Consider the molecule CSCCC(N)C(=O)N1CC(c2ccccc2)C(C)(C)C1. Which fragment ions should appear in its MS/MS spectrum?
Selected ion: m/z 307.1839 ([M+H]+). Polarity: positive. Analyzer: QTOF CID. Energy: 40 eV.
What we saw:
61.010 4 C2H5S+
84.044 5 C4H6NO+
85.040 10 C3H5N2O+
91.054 20 C7H7+
104.053 34 C4H10NS+
117.070 23 C9H9+
119.086 4 C9H11+
120.081 8 C8H10N+
131.086 2 C10H11+
145.101 3 C11H13+
157.101 3 C12H13+
159.117 12 C12H15+
174.128 52 C12H16N+
176.144 100 C12H18N+
203.154 31 C13H19N2+
204.138 5 C13H18NO+
230.154 2 C15H20NO+
231.149 37 C14H19N2O+
259.180 31 C16H23N2O+
